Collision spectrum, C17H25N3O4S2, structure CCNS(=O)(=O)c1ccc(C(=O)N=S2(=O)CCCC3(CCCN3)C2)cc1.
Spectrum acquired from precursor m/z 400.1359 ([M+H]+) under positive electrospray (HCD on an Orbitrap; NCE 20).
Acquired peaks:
small peaks, below 5%: 96.0808, 400.1366. mid-size peaks, 5-30%: 122.0965. big peaks, above 30% of base peak: 110.0965, 172.0793.
